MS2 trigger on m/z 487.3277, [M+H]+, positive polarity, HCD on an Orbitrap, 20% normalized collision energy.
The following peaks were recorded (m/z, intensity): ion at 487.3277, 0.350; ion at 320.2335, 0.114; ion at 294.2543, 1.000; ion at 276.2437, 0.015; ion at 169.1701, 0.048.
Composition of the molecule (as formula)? C27H42N4O4. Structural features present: ester, amide, tertiary amine, piperidine, piperazine. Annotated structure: CCOC(=O)c1c(C)[nH]c(C(=O)N2CCC(CC(=O)N3CCN(C4CCCCC4)CC3)CC2)c1C.
